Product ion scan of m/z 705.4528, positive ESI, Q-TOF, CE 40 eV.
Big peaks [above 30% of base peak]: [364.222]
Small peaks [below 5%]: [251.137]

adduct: [2M+Na]+
formula: C17H31N3O4
rdbe: 4
smiles: CCN(CC)C(=O)N1CCCC(C(=O)NC(C(=O)O)C(C)(C)C)C1
